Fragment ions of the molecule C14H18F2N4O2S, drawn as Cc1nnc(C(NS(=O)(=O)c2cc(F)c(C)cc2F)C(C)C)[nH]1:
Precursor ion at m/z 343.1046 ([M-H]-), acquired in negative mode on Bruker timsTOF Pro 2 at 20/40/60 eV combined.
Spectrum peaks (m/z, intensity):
large [above 30% of base peak]: 206.0093 [C7H6F2NO2S-]
medium [5-30%]: 77.9663 [NO2S-]	142.0475	149.0530	186.0026 [C7H5FNO2S-]	323.0987 [C14H16FN4O2S-]
small [below 5%]: 107.0307 [C7H4F-]	127.0368 [C7H5F2-]
Collision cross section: 175.3
